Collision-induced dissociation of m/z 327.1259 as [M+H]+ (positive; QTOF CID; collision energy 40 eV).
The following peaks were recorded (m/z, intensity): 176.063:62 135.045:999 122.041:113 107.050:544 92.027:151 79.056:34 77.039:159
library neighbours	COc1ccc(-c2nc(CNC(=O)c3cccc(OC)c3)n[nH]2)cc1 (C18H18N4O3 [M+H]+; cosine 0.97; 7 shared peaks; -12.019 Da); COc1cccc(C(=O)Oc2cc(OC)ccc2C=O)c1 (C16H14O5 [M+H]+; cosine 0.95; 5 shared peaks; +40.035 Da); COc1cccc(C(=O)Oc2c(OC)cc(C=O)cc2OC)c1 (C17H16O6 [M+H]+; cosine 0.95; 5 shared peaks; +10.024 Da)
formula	C17H15FN4O2
diagnostic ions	135.045 = methylenedioxybenzyl or methoxybenzoyl
smiles	O=C(NCc1nc(-c2ccc(F)cc2)n[nH]1)c1cccc(OC)c1
